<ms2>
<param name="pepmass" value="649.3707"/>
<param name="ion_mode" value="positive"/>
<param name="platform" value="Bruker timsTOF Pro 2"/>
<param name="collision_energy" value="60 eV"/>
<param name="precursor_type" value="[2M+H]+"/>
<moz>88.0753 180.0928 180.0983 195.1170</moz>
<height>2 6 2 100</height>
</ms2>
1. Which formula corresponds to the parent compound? C20H24N2O2
2. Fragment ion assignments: 195.1170 C15H15+; 180.0928 C14H12+
3. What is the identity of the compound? N-[bis(3-methylphenyl)methyl]-2-(hydroxymethyl)azetidine-1-carboxamide
4. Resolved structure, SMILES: Cc1cccc(C(NC(=O)N2CCC2CO)c2cccc(C)c2)c1
